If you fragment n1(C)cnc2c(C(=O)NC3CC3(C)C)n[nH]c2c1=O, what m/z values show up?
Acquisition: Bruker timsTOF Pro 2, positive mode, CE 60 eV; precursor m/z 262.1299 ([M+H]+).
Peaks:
64.019;0.08 65.014;0.07 69.071;0.04 71.074;0.07 92.013;0.23 92.025;0.13 177.040;1.00
